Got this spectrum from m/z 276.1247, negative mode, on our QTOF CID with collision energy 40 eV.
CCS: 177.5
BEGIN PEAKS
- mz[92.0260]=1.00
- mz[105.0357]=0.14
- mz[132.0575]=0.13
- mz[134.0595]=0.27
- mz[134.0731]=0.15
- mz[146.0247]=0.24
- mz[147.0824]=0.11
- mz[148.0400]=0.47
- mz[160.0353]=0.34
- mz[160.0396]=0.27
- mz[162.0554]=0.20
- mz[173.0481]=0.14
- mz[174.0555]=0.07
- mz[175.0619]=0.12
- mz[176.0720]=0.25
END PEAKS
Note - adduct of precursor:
[M-H]-
Formula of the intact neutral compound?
C15H19NO4
Structural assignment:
CC(C(=O)O)N(C)C(=O)c1ccc(OCC2CC2)cc1
